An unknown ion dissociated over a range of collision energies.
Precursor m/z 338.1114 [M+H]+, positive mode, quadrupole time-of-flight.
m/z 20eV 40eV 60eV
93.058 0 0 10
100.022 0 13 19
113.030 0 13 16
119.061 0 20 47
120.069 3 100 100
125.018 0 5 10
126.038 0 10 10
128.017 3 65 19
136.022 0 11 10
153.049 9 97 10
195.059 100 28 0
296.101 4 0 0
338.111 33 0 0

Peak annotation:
195.059 C9H11N2OS+, 153.049 C7H9N2S+, 136.022 C7H6NS+, 100.022 C4H6NS+
Molecular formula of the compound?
C14H19N5OS2
Proposed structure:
CC(=O)N(c1nc(CSc2nncn2C(C)C)cs1)C1CC1
